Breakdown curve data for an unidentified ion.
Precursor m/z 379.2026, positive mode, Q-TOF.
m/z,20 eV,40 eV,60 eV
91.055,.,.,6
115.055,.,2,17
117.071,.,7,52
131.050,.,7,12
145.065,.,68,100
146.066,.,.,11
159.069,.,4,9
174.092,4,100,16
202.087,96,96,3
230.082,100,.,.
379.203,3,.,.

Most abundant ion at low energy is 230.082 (C13H12NO3+); at high energy it is 145.065 (C10H9O+).
1. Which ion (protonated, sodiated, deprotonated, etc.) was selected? [M+H]+
2. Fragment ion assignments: 230.082 C13H12NO3+, 202.087 C12H12NO2+, 174.092 C11H12NO+, 145.065 C10H9O+, 131.050 C9H7O+, 117.071 C9H9+, 115.055 C9H7+
3. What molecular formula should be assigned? C23H26N2O3
4. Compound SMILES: c1ccc(CC)c(NC(=O)CN2C(=O)c3ccccc3C(C)(C)C2=O)c1CC
